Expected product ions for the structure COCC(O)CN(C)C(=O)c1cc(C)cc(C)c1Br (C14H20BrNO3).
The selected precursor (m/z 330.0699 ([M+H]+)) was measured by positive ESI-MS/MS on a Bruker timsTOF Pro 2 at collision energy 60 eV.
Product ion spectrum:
[77.039,10]
[78.046,34]
[102.047,2]
[103.055,39]
[104.063,100]
[182.981,22]
[210.976,9]
